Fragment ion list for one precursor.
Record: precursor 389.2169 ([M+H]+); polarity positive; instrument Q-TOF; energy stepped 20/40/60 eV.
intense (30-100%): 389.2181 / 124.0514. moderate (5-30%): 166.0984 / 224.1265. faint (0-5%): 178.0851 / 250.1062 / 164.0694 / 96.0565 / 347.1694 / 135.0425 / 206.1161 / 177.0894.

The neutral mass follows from [M+H]+ as 389.2169 - 1.0073 = 388.2096 Da.
Candidates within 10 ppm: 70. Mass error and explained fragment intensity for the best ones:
C13H25FN10O3 +0.3 ppm, 100%
C18H27F3N4O2 +2.6 ppm, 100%
C16H24N10O2 +3.2 ppm, 100%
C20H28N4O4 -3.7 ppm, 100%
Explained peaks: C18H27F3N4O2 ties C16H24N10O2. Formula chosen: C18H27F3N4O2 (+2.6 ppm, RDBE 6).
Fragment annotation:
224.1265 C10H17F3NO+, loss of C8H11N3O
178.0851 C10H12NO2+, loss of C8H16F3N3
Structural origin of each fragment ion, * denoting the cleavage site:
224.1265 *N1CCC(C(F)(F)F)C2(CCOCC2)C1
178.0851 *C(=O)N1CCC(*)C2(CCOCC2)C1
The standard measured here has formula C18H27F3N4O2 and structure Cc1cc(NC(=O)N2CCC(C(F)(F)F)C3(CCOCC3)C2)nn1C(C)C.
